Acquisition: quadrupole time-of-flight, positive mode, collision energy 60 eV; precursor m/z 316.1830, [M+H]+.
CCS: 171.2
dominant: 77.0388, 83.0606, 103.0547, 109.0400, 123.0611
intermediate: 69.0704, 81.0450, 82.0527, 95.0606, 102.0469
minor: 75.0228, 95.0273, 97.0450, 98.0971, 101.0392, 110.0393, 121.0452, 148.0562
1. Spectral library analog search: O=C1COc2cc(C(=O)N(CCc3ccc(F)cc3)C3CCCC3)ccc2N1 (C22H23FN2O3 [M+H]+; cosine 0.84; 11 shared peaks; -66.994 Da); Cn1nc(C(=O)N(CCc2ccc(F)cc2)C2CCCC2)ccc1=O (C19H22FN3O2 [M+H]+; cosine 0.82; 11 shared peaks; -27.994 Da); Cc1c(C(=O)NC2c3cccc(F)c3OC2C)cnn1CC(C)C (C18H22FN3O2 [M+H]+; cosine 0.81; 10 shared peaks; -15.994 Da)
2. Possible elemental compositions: C9H25N5O7 (+1.0 ppm), C18H22FN3O (+3.3 ppm), C14H28ClF2NO2 (-6.2 ppm), C13H22F5N3 (+7.4 ppm); 22 CHNOPSFCl formulas within 10 ppm
3. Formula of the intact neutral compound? C18H22FN3O
4. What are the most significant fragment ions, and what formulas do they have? 109.0400 C5H5N2O+; 103.0547 C8H7+; 83.0606 C4H7N2+
5. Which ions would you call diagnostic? 77.0388 = phenyl
6. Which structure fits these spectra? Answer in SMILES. Cn1nccc1C(=O)N(CCc1cccc(F)c1)C1CCCC1
7. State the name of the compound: N-cyclopentyl-N-[2-(3-fluorophenyl)ethyl]-1-methyl-1H-pyrazole-5-carboxamide
